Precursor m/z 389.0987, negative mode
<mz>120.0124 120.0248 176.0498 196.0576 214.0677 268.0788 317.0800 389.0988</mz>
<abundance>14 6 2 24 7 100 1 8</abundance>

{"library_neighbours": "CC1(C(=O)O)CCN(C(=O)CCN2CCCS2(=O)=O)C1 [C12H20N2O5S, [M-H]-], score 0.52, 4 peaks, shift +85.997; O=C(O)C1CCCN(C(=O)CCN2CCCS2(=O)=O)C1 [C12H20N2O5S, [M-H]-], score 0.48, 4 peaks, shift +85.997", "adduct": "[M-H]-", "formula": "C16H20F2N2O5S", "smiles": "O=C(O)CCN(Cc1cccc(F)c1F)C(=O)CCN1CCCS1(=O)=O", "instrument": "Bruker timsTOF Pro 2", "collision_energy": "20 eV", "ccs": "192.9"}
